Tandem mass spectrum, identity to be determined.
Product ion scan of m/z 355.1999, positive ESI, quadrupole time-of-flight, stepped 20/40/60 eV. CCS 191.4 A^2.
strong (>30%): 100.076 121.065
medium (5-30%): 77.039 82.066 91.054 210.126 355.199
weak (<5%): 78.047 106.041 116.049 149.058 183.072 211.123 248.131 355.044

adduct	[M+Na]+
formula	C19H28N2O3
smiles	COc1cccc2c1CCC2NC(=O)N1CC(C)(C)OC(C)(C)C1
